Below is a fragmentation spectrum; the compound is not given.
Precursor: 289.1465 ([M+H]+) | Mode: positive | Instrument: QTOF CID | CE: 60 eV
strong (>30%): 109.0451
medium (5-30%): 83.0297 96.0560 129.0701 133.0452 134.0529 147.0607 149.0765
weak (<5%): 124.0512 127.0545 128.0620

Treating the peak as [M+H]+ leaves a neutral of 289.1465 - 1.0073 = 288.1392 Da.
Within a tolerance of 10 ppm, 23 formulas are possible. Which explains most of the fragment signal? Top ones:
C12H18F2N4O2 -1.9 ppm, 88%
C15H17FN4O +2.0 ppm, 100%
C8H14F2N10 +7.4 ppm, 98%
C12H21FN4OS -9.7 ppm, 88%
Alternative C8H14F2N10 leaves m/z 124.0512 unexplained; C15H17FN4O annotates it as C5H6N3O+.
Chosen: C15H17FN4O. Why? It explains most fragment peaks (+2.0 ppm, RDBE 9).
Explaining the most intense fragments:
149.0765 C10H10F+, loss of C5H8N4O
147.0607 C10H8F+, loss of C5H10N4O
134.0529 C9H7F+, loss of C6H11N4O
133.0452 C9H6F+, loss of C6H12N4O
129.0701 C10H9+, loss of C5H9FN4O
127.0545 C10H7+, loss of C5H11FN4O
124.0512 C5H6N3O+, loss of C10H12FN
109.0451 C7H6F+, loss of C8H12N4O; fluorobenzyl
96.0560 C4H6N3+, loss of C11H12FNO
Product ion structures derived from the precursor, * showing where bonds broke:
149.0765 *C1CCCc2ccc(F)cc21
147.0607 *C1CCCc2ccc(F)cc21
134.0529 *CCCc1ccc(F)cc1*
133.0452 *CCCc1ccc(F)cc1*
Confirmed: O=C(CCc1nnc[nH]1)NC1CCCc2ccc(F)cc21 (C15H17FN4O).
